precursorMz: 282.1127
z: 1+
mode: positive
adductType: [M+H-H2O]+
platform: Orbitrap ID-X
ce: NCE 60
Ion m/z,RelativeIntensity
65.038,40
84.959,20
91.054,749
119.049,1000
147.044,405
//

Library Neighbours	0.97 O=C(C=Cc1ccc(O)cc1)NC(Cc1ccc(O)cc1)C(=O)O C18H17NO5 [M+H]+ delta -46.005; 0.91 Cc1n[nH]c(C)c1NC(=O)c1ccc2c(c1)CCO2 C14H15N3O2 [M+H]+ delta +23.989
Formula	C17H17NO4
Fragments	147.044 C9H7O2+, 119.049 C8H7O+, 91.054 C7H7+
Groups	amide, phenol, alcohol, benzene ring
Smiles	O=C(C=Cc1ccc(O)cc1)NCC(O)c1ccc(O)cc1
Name	N-trans-p-Coumaroyloctopamine
Main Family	Solanaceae
